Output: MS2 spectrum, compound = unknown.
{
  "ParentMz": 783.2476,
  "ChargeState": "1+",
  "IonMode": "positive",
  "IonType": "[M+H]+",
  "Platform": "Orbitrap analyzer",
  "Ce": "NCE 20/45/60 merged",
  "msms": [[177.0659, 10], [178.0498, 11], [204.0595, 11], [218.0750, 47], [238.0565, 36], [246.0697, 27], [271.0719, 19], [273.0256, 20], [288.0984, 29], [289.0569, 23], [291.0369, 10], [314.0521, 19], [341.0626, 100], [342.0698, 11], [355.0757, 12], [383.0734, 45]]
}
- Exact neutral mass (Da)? 782.2402
- Formula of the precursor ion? C39H40ClN8O6S+
- Fragment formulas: 288.0984 C14H14N3O4+, 246.0697 C12H12N3OS+, 218.0750 C11H12N3S+
- What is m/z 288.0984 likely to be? C14H14N3O4+
- The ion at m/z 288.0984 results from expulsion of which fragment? C25H26ClN5O2S
- What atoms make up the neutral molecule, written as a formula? C39H39ClN8O6S
- Anyone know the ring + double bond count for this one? 24
- Which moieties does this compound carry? amide, imide, benzene ring, thiophene, aryl chloride
- Annotated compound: PROTAC BET Degrader-10
- Give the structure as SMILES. Cc1sc2c(c1C)C(c1ccc(Cl)cc1)=NC(CC(=O)NCCCCCC(=O)NCc1cccc3c1C(=O)N(C1CCC(=O)NC1=O)C3=O)c1nnc(C)n1-2
